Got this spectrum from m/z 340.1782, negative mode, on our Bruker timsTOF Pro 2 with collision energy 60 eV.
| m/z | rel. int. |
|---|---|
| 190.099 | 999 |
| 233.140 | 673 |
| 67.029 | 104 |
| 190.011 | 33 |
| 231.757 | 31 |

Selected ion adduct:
[M-H]-
What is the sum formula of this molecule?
C18H23N5O2
Give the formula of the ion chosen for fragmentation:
C18H22N5O2-
Which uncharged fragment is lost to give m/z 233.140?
C6H5NO
functional_groups:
amide; pyrrolidine; pyrimidine
Any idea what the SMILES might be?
Cc1c[nH]cc1C(=O)N1CCC(c2cc(O)nc(N3CCCC3)n2)C1
